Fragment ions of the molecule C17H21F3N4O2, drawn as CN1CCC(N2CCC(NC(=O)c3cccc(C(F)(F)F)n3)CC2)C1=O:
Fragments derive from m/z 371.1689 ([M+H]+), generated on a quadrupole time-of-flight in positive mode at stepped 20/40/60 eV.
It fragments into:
# m/z (Th)  Intensity  ion
371.170  100  C17H22F3N4O2+
127.087  29  C6H11N2O+
300.132  22  C14H17F3N3O+
181.134  18
110.097  12  C7H12N+
99.092  9  C5H11N2+
243.075  5  C11H10F3N2O+
146.022  4  C6H3F3N+
174.017  3  C7H3F3NO+
173.033  3  C7H4F3N2+
82.066  2  C5H8N+
229.059  2  C10H8F3N2O+
Ion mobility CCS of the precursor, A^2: 186.9
